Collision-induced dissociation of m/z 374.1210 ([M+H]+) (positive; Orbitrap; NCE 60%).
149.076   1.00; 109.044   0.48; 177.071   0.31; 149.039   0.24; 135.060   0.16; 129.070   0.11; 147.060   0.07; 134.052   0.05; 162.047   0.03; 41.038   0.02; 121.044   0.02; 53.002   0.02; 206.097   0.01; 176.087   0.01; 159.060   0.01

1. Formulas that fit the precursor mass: C10H18F3N7O3S (-1.8 ppm), C20H20FNO3S (-2.9 ppm), C17H22Cl2FN3O (+3.6 ppm), C14H20ClN5O5 (-4.2 ppm); 54 CHNOPSFCl formulas within 5 ppm
2. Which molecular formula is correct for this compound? C20H20FNO3S
3. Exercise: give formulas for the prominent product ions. 177.071 C11H10FO+; 149.076 C10H10F+; 149.039 C9H6FO+; 147.060 C10H8F+; 135.060 C9H8F+; 134.052 C9H7F+; 129.070 C10H9+; 109.044 C7H6F+
4. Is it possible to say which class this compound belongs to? Organoheterocyclic compounds > Thienopyridines
5. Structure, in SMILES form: CC(=O)Oc1cc2c(s1)CCN(C(C(=O)C1CC1)c1ccccc1F)C2
6. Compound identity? Prasugrel
